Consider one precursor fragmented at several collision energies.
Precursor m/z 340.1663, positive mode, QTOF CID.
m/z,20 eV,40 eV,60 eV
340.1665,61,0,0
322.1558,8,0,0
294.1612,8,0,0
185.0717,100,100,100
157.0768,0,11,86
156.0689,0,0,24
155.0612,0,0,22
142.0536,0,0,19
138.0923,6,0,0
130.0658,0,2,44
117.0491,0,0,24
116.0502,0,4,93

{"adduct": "[M+H]+", "formula": "C19H21N3O3", "smiles": "Cc1ccn(-c2ccc(C(=O)N3CC4CCC3C(C(=O)O)C4)cc2)n1"}
